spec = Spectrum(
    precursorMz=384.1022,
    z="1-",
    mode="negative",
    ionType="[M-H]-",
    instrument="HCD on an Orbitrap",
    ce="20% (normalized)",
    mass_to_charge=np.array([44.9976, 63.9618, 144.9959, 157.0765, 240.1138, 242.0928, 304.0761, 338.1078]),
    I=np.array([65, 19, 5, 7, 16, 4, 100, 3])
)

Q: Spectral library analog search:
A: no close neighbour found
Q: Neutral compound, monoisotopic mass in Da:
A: 385.1096
Q: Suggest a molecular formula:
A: C19H19N3O4S
Q: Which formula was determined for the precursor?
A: C19H18N3O4S-
Q: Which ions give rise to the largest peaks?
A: 304.0761 C14H14N3O3S-, 240.1138 C14H14N3O-, 63.9618 O2S-
Q: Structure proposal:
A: c1cccc(-c2cc(C(=O)N3CC(S(=O)(=O)Cc4ccco4)C3)n(C)n2)c1
